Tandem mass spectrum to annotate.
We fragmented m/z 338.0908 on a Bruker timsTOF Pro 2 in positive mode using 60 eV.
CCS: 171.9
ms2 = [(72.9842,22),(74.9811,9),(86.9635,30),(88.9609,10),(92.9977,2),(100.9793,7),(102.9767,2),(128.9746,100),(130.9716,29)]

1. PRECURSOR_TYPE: [M+H]+
2. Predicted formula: C15H16ClN3O4
3. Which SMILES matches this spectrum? CC1OCCN(C(=O)c2ccoc2Cl)C1c1nc(C2CC2)no1
